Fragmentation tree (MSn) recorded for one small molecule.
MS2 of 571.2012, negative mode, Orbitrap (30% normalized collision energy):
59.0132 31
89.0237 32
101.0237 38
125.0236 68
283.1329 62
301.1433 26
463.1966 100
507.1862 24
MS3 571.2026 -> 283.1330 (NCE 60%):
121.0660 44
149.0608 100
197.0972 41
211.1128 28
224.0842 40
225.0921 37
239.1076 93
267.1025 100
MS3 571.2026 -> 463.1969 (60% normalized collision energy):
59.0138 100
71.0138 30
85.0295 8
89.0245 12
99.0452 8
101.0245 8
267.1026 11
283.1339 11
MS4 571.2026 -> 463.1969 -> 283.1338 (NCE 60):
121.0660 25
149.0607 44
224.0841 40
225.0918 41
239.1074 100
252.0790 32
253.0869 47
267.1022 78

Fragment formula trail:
C26H35O14- -(C8H16O11)-> C18H19O3-
C26H35O14- -(C2H4O5)-> C24H31O9- -(C6H12O6)-> C18H19O3-
{"adduct": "[M-H]-", "formula": "C26H36O14", "class": "Lipids and lipid-like molecules > Prenol lipids", "smiles": "C=C1C(O)C2(O)OCC34C(CC5C(C)=CC(OC6OC(CO)C(O)C(O)C6O)C(O)C5(C)C23)OC(=O)C(O)C14O", "name": "Eurycomanol 2-O-", "main_genus": "Eurycoma"}
